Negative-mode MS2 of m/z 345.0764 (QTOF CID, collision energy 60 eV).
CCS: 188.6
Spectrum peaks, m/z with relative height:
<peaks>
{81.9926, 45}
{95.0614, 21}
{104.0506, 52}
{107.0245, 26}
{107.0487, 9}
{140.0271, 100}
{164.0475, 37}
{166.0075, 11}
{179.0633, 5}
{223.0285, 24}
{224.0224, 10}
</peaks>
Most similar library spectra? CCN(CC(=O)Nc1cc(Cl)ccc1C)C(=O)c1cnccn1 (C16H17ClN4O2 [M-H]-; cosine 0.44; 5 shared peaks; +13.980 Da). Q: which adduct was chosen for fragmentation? [M-H]-. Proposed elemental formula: C16H15ClN4O3. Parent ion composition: C16H14ClN4O3-. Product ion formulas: 140.0271 C7H7ClN-; 107.0245 C5H3N2O-; 104.0506 C7H6N-. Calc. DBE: 11. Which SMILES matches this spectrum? n1(CC)cc(C#N)c(=O)n(CC(=O)Nc2ccc(C)cc2Cl)c1=O.
